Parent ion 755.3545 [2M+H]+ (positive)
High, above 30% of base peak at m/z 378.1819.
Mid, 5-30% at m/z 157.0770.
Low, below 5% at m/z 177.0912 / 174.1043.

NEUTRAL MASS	377.1739
FORMULA	C22H23N3O3
FRAGMENTS	378.1819 C22H24N3O3+; 174.1043 C10H12N3+; 157.0770 C10H9N2+
GROUPS	amide; methoxy; benzene ring; imidazole
NAME	2-(2,5-dimethoxyphenyl)-N-[(5-phenyl-1H-imidazol-2-yl)methyl]cyclopropane-1-carboxamide
SMILES	COc1ccc(OC)c(C2CC2C(=O)NCc2ncc(-c3ccccc3)[nH]2)c1
INSTRUMENT	Bruker timsTOF Pro 2
COLLISION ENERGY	stepped 20/40/60 eV
CCS	264.2
